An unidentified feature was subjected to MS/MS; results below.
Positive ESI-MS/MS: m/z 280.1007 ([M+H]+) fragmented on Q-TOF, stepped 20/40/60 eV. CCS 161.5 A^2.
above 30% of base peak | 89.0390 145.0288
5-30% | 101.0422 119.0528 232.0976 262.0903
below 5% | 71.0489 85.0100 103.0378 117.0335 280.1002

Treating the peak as [M+H]+ leaves a neutral of 280.1007 - 1.0073 = 279.0934 Da.
Even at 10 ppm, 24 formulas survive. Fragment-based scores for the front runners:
C14H17NO3S +1.8 ppm, 97%
C8H18N5O2PS +5.5 ppm, 85%
C7H14FN7O2S +7.4 ppm, 93%
C6H16ClF2N5O3 +8.8 ppm, 57%
C14H14FNO4 +9.8 ppm, 75%
The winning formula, C14H17NO3S, shows a +1.8 ppm deviation and RDBE 7.
Main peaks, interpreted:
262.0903 C14H16NO2S+, loss of water (H2O)
232.0976 C13H14NO3+, loss of methanethiol (CH4S)
145.0288 C9H5O2+, loss of C5H13NOS
119.0528 C5H11OS+, loss of C9H7NO2
117.0335 C8H5O+, loss of C6H13NO2S
101.0422 C5H9S+, loss of C9H9NO3
89.0390 C7H5+, loss of C7H13NO3S
71.0489 C4H7O+, loss of C10H11NO2S
Assign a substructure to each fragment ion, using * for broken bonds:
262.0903 *CCC(CSC)NC(=O)c1coc2ccccc12
232.0976 *CC(CCO)NC(=O)c1coc2ccccc12
145.0288 *C(=O)c1coc2ccccc12
119.0528 *C(CCO)CSC
Assigned: N-[4-hydroxy-1-(methylsulfanyl)butan-2-yl]-1-benzofuran-3-carboxamide / C14H17NO3S / CSCC(CCO)NC(=O)c1coc2ccccc12
